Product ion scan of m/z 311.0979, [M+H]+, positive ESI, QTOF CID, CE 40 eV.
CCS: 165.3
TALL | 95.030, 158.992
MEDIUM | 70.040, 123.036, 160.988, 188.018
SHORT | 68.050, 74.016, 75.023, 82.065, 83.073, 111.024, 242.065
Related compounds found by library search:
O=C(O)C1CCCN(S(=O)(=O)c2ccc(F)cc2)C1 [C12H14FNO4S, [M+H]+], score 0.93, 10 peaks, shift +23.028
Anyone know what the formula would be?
C13H15FN4O2S
Propose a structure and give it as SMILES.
O=S(=O)(c1ccc(F)cc1)N1CCC(n2cncn2)CC1
